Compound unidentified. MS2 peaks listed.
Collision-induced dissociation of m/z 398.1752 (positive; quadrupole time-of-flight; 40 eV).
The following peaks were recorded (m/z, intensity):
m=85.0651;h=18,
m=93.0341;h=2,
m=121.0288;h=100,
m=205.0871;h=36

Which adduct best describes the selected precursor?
[M+H]+
Exact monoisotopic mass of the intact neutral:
397.1671
Formula, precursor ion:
C18H28N3O5S+
Main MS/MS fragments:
205.0871 C12H13O3+; 121.0288 C7H5O2+; 85.0651 C5H9O+
Composition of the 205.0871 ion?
C12H13O3+
Which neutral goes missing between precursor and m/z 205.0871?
C6H15N3O2S
Best-fit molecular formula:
C18H27N3O5S
IHD?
7
Which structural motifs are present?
amide, sulfonamide, benzene ring, piperazine
2D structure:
O=C(c1ccc(OCC2CCCO2)cc1)N1CCN(S(=O)(=O)N(C)C)CC1
